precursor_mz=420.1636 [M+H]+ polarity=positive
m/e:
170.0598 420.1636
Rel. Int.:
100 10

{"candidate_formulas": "C15H34NO6PS2 (-0.5 ppm), C16H34ClNO5S2 (-0.9 ppm), C20H20F3N5O2 (-1.4 ppm), C16H30N5O2PS2 (-3.7 ppm), C9H23ClF5N9O2 (-4.8 ppm); 73 CHNOPSFCl formulas within 5 ppm", "formula": "C20H20F3N5O2", "precursor_ion": "C20H21F3N5O2+", "groups": "amide; benzene ring; piperidine; trifluoromethyl", "smiles": "O=c1n(C2CCN(C(=O)c3ccc(-n4cccc4)cc3)CC2)nc(C(F)(F)F)n1C", "instrument": "Orbitrap ID-X", "collision_energy": "NCE 20"}
